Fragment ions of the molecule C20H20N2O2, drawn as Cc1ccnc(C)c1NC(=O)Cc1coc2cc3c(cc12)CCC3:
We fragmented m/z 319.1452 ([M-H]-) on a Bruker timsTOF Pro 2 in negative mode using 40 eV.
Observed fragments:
> 30 %: 121.077 197.061. 5–30 %: 147.056 169.066 141.070. ≤ 5 %: 171.080.
Ion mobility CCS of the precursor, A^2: 183.2
